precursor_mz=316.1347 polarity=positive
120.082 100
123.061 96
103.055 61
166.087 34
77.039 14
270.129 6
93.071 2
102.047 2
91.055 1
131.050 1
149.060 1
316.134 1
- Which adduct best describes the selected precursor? [M+H]+
- From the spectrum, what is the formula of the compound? C18H18FNO3
- Marker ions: 77.039 = phenyl
- Any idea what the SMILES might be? CC(C(=O)NC(Cc1ccccc1)C(=O)O)c1ccccc1F
- Molecule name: (2S)-2-[2-(2-fluorophenyl)propanamido]-3-phenylpropanoic acid
- Instrument: Bruker timsTOF Pro 2
- Which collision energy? stepped 20/40/60 eV
- Collision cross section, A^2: 167.5
